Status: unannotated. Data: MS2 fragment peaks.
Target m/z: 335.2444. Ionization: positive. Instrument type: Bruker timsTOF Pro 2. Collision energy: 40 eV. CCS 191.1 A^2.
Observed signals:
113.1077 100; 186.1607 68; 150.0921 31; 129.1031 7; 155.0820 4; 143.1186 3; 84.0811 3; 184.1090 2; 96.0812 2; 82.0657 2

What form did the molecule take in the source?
[M+H]+
Molecular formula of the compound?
C18H30N4O2
How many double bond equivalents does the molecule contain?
6
What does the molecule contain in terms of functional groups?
amide, tertiary amine
Compound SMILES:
CCNC(=O)CN1CCCN(C(=O)c2cc(CC(C)C)c[nH]2)CC1
